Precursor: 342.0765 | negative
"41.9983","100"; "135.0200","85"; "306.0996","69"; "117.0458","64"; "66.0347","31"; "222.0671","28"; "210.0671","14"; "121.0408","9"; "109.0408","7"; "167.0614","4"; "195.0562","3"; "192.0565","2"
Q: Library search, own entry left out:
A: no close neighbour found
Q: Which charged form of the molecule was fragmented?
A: [M+Cl]-
Q: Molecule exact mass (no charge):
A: 307.1069
Q: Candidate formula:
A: C16H13N5O2
Q: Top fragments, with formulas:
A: 306.0996 C16H12N5O2-, 222.0671 C13H8N3O-, 117.0458 C7H5N2-, 66.0347 C4H4N-, 41.9983 CNO-
Q: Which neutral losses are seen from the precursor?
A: ClH (hydrogen chloride) to 306.0996
Q: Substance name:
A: N-(3-cyanophenyl)-1-[(5-methyl-1,2,4-oxadiazol-3-yl)methyl]-1H-pyrrole-2-carboxamide
Q: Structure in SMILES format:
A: N(C(=O)c1cccn1Cc1noc(C)n1)c1cccc(C#N)c1
Q: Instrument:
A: Orbitrap ID-X, MSn scans merged into one pseudo-MS2
Q: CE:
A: stepped or merged NCE 15/20/40/60
